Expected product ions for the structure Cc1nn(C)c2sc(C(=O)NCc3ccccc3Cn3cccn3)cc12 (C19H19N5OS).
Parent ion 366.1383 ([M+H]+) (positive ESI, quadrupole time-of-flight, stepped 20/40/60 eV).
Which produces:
# tall (>30%)
179.0283 [C8H7N2OS+]
# medium (5-30%)
110.0068; 153.0495 [C7H9N2S+]; 171.0924 [C11H11N2+]; 214.0981 [C12H12N3O+]; 298.1013 [C16H16N3OS+]; 366.1390 [C19H20N5OS+]
